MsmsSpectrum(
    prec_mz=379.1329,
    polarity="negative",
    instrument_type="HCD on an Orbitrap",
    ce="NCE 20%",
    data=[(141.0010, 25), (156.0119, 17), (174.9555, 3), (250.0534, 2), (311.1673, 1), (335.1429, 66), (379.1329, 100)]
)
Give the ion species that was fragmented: [M-H]-
Molecular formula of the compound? C18H24N2O5S
Elucidated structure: N(C(=O)C1CCN(S(=O)(=O)c2ccc(C(=O)O)cc2)CC1)C(C)CC=C
